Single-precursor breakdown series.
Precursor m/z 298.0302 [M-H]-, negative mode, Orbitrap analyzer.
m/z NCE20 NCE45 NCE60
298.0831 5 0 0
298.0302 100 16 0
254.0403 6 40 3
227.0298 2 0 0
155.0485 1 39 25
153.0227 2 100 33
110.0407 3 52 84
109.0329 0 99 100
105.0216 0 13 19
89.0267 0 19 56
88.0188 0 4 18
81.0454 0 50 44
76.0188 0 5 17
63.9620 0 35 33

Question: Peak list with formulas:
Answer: 254.0403 C10H9FN3O2S-; 110.0407 C6H5FN-; 105.0216 C6H3NO-; 89.0267 C6H3N-; 88.0188 C6H2N-; 81.0454 C4H5N2-; 63.9620 O2S-
Question: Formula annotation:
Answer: C11H10FN3O4S
Question: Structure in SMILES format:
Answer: Cn1cc(S(=O)(=O)Nc2ccc(C(=O)O)cc2F)cn1
